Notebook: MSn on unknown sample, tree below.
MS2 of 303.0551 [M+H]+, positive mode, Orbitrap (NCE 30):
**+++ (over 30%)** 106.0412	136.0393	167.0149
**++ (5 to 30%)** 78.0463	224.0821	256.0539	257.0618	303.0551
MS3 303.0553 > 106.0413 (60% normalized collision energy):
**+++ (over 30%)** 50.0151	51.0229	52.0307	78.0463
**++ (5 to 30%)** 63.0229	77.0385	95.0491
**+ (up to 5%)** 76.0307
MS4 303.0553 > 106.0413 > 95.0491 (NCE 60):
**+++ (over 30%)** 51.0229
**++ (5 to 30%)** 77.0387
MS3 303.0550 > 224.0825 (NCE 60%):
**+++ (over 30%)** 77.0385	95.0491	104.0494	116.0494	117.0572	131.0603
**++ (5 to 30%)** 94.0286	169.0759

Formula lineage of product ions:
C13H11N4O3S+ -(C6H5N4O2S)-> C7H6O+
- What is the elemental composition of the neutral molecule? C13H10N4O3S
- Canonical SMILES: O=[N+]([O-])c1ccc(CSc2n[nH]c(-c3ccco3)n2)cc1
